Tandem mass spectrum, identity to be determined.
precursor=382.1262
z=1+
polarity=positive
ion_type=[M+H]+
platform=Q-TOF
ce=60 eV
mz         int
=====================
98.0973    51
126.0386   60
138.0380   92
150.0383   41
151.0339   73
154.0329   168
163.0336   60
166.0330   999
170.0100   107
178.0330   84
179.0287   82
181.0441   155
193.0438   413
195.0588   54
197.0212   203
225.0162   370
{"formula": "C17H23N3O3S2", "smiles": "Cc1sc2nc(CSCC(=O)N3CC(C)OC(C)C3)[nH]c(=O)c2c1C"}
